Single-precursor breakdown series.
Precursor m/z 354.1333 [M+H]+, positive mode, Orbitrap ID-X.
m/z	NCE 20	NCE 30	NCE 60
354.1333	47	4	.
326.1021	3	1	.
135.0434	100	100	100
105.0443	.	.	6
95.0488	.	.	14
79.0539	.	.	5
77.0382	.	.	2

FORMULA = C20H19NO5
CLASS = Organoheterocyclic compounds / Benzofurans
SMILES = CCOC(=O)c1oc2cc(NC(=O)c3ccccc3OC)ccc2c1C
